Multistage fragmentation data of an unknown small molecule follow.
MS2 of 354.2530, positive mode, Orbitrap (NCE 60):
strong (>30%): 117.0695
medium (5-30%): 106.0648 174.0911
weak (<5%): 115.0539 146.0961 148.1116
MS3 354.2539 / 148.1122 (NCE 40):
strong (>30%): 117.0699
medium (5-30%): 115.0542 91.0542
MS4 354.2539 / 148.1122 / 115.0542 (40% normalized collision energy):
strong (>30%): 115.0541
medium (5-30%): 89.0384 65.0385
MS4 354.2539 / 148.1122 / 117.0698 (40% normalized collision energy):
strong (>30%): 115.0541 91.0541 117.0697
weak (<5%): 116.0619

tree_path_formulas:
C22H32N3O+, minus C12H18N2O gives C10H14N+, minus CH7N gives C9H7+
C22H32N3O+, minus C12H18N2O gives C10H14N+, minus CH5N gives C9H9+
Adduct	[M+H]+
Formula	C22H31N3O
Smiles	CN(C(=O)NCC1(N)C2CC3CC(C2)CC1C3)C1Cc2ccccc2C1
